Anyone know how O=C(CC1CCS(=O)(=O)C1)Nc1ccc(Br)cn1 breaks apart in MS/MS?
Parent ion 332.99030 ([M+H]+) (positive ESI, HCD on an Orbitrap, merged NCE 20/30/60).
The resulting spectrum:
41.03843 0.039
67.05392 0.279
69.06956 0.239
94.05225 0.100
95.02372 0.026
97.01038 0.032
98.09614 0.091
133.03152 0.477
155.08118 0.023
155.94426 0.042
161.02644 1.000
172.97088 0.659
173.95497 0.143
210.98671 0.046
238.98175 0.048
314.97968 0.023
332.99014 0.401
